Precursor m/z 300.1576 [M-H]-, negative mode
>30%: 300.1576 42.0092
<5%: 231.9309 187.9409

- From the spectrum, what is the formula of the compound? C14H19N7O
- Count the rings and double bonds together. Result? 9
- Structural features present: benzene ring; imidazole
- Assigned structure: CCCn1nnnc1NCc1ccc2c(c1)n(C)c(=O)n2C
- Instrument: Orbitrap ID-X
- CE: stepped or merged NCE 15/20/60
